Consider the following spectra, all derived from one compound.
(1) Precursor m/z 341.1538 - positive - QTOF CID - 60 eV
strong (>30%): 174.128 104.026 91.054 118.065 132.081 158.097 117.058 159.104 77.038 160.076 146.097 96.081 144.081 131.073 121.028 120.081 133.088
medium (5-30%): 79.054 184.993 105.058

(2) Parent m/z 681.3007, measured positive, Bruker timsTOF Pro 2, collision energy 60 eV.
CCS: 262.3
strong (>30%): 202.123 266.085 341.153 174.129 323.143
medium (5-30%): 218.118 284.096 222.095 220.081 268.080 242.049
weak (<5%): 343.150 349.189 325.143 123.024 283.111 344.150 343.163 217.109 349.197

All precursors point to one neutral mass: 340.1465 from 341.1538 as [M+H]+; 340.1467 from 681.3007 as [2M+H]+.
Question: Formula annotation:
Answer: C16H24N2O4S
Question: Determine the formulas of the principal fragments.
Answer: from the [2M+H]+ precursor, 341.153 C16H25N2O4S+, 284.096 C13H18NO4S+, 266.085 C13H16NO3S+, 202.123 C13H16NO+, 174.129 C12H16N+
Question: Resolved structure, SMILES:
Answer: CC(O)CNS(=O)(=O)c1ccc(C(=O)N2CCCCCC2)cc1
